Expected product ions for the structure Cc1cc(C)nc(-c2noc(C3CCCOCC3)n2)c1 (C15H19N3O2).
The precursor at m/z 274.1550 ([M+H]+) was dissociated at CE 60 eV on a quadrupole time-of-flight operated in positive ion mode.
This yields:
77.0391 100
78.0345 2
79.0548 99
81.0704 29
94.0659 3
106.0658 64
131.0607 2
132.0686 7
133.0766 40
148.0876 4
149.0715 27
Collision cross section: 168.6
